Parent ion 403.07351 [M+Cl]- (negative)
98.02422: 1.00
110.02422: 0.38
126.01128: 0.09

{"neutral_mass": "368.1040", "formula": "C19H17ClN4O2", "rdbe": "13", "smiles": "O=C(NCc1nc2ccccc2[nH]1)C1CC(=O)N(c2ccc(Cl)cc2)C1", "instrument": "Orbitrap ID-X", "collision_energy": "60% (normalized)"}
